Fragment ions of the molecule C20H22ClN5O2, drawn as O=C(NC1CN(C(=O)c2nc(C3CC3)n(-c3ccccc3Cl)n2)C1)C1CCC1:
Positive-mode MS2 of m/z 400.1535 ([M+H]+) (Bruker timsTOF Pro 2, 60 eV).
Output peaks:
99.000/0.18 111.000/0.23[C6H4Cl+] 115.029/0.02 123.001/0.04 139.007/0.14 151.007/1.00 153.066/0.03[C7H9N2O2+] 170.085/0.02 179.001/0.11 245.059/0.06[C12H10ClN4+] 246.044/0.71[C12H9ClN3O+] 264.054/0.08 300.101/0.06[C15H15ClN5+]
